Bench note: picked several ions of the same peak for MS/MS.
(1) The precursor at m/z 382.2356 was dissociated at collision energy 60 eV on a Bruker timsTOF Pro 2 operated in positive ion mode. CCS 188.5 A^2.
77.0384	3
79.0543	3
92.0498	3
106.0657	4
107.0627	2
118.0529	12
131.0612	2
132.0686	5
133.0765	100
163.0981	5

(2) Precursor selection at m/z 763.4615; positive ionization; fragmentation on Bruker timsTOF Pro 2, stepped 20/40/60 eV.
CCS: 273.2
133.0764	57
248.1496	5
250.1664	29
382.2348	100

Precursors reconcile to 381.2283 from 382.2356 as [M+H]+; 381.2271 from 763.4615 as [2M+H]+.
{"formula": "C20H27N7O", "fragments": "from the [2M+H]+ precursor, 382.2348 C20H28N7O+; 250.1664 C12H20N5O+; 248.1496 C12H18N5O+; 133.0764 C8H9N2+", "smiles": "CNC(=O)c1nc(C)c(C)c(N2CCC(NCc3cc(C#N)n(C)c3C)C2)n1"}
